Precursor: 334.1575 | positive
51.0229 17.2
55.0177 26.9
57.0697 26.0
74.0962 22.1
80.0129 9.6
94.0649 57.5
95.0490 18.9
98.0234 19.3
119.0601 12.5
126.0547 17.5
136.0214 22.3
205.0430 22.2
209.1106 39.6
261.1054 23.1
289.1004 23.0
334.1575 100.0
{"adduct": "[M+H]+", "formula": "C17H23N3O2S", "fragments": "289.1004 C15H17N2O2S+, 261.1054 C14H17N2OS+, 209.1106 C11H17N2S+, 205.0430 C10H9N2OS+, 136.0214 C7H6NS+, 94.0649 C6H8N+, 57.0697 C4H9+, 55.0177 C3H3O+", "groups": "amide; lactam; thioether; benzene ring", "smiles": "CCCCN1C(=O)C(CC(=O)NCC)SC1=Nc1ccccc1", "instrument": "Orbitrap ID-X, MSn scans merged into one pseudo-MS2", "collision_energy": "stepped or merged NCE 20/30/40/60"}
